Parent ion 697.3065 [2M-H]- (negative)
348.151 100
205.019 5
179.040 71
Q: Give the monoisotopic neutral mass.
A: 349.1572
Q: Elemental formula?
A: C16H23N5O2S
Q: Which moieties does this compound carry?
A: alcohol; urea; thiophene
Q: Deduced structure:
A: O=C(NCc1nc(-c2cccs2)n[nH]1)NC(CO)C1CCCCC1
Q: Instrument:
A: Bruker timsTOF Pro 2
Q: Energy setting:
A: 40 eV
Q: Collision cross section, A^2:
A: 255.8
